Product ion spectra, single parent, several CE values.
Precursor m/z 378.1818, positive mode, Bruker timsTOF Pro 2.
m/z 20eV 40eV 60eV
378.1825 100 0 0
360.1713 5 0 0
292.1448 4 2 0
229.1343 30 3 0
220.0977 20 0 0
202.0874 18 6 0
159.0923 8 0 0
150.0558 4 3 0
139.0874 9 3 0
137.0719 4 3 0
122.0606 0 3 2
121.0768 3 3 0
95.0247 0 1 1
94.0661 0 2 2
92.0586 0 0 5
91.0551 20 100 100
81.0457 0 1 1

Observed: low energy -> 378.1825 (C22H24N3O3+) base peak; high energy -> 91.0551 (C7H7+) base peak.
1. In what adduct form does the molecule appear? [M+H]+
2. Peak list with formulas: 229.1343 C14H17N2O+; 220.0977 C12H14NO3+; 202.0874 C12H12NO2+; 91.0551 C7H7+
3. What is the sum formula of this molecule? C22H23N3O3
4. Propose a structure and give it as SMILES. Cc1ccc(NC(=O)C2CCOC2c2cnn(Cc3ccccc3)c2)c(O)c1
5. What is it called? (2S,3S)-2-(1-benzyl-1H-pyrazol-4-yl)-N-(2-hydroxy-4-methylphenyl)oxolane-3-carboxamide
